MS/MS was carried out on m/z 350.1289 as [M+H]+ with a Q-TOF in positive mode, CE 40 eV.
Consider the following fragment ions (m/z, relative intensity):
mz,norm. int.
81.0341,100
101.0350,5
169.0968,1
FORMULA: C15H19N5O3S
FRAGMENTS: 101.0350 C3H5N2O2+; 81.0341 C5H5O+
SMILES: O=C(CSc1nncn1Cc1ccco1)NC(=O)NC1CCCC1
